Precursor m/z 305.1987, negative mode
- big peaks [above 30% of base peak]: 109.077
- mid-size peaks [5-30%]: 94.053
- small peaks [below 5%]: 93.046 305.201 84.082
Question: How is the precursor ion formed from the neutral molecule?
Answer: [M-H]-
Question: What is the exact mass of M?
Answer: 306.2056
Question: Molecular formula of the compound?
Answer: C16H26N4O2
Question: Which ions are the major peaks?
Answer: 109.077 C6H9N2-, 94.053 C5H6N2-, 93.046 C5H5N2-
Question: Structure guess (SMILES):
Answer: C1CCCN(C(=O)C(C)NC(=O)Cn2ccnc2C(C)C)C1
Question: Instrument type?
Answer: Bruker timsTOF Pro 2
Question: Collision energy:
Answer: 40 eV
Question: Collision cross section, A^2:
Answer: 175.3
